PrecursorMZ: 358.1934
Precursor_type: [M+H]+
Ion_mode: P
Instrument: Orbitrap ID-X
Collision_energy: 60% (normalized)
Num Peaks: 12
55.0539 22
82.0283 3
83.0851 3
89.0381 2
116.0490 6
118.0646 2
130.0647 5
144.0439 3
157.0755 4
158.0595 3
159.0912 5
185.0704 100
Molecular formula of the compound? C20H27N3OS
Title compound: N-[3-(CYCLOHEXYLSULFANYL)PROPYL]-3-METHYL-1-PHENYL-1H-PYRAZOLE-5-CARBOXAMIDE
Enter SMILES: Cc1cc(C(=O)NCCCSC2CCCCC2)n(-c2ccccc2)n1
